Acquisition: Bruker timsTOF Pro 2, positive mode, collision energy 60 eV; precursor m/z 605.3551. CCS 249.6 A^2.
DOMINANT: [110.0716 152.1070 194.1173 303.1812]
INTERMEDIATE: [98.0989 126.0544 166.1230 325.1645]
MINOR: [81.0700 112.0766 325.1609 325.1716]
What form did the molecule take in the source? [2M+H]+. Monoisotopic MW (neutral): 302.1743. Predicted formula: C16H22N4O2. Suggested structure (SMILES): Cn1cc(N2CC(C(=O)N3CC(C4CC4)C3)CCC2=O)cn1.
